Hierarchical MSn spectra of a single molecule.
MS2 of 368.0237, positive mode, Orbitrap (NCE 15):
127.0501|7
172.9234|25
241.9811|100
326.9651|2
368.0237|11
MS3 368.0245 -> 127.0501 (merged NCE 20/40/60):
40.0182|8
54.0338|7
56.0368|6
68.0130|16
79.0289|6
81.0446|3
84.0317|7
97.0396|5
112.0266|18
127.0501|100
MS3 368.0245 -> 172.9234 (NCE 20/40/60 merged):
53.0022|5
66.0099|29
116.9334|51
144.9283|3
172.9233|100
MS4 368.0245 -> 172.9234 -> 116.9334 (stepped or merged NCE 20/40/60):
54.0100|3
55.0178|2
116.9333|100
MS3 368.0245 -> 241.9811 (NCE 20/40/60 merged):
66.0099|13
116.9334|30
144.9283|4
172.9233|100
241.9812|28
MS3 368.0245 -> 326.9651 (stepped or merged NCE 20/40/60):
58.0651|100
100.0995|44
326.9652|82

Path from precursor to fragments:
C14H15BrN3O4+ -(C9H8BrNO2)-> C5H7N2O2+
C14H15BrN3O4+ -(C9H13N3O2)-> C5H2BrO2+ -(C2O2)-> C3H2Br+
C14H15BrN3O4+ -(C5H6N2O2)-> C9H9BrNO2+
C14H15BrN3O4+ -(H9O2)-> C14H6BrN3O2+
1. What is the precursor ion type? [M+H]+
2. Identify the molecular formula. C14H14BrN3O4
3. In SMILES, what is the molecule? COc1nccnc1OC1CCN(C(=O)c2ccc(Br)o2)C1
